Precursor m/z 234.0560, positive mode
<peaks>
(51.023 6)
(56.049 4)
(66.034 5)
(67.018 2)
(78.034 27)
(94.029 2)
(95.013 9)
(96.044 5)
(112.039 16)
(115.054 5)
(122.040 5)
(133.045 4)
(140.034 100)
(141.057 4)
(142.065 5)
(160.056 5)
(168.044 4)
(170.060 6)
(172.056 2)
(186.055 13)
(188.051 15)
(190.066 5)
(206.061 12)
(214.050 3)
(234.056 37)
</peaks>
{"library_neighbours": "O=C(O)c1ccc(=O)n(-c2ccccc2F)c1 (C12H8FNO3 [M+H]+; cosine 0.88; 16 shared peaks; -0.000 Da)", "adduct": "[M+H]+", "formula": "C12H8FNO3", "neutral_losses": "CH2O2 (formic acid (or H2O + CO)) to 188.051", "groups": "carboxylic acid, benzene ring, pyridine, aryl fluoride", "smiles": "O=C(O)c1ccc(Oc2ccccc2F)nc1", "instrument": "Orbitrap ID-X", "collision_energy": "45% (normalized)"}
